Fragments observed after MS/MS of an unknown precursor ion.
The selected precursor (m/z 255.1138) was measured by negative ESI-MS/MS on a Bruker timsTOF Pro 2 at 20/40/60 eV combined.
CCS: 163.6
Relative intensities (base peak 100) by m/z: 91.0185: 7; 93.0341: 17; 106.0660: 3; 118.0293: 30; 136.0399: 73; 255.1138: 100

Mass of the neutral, [M-H]- basis: 255.1138 + 1.0073 = 256.1211 Da
Mass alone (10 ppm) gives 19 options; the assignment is C15H16N2O2, error -0.4 ppm, RDBE 9.
Given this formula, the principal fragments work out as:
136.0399 C7H6NO2-, loss of C8H9N
118.0293 C7H4NO-, loss of C8H11NO
93.0341 C6H5O-, loss of C9H10N2O
91.0185 C6H3O-, loss of C9H12N2O
Compound: Cc1ccc(CCNC(=O)c2ccccc2O)cn1; Formula: C15H16N2O2
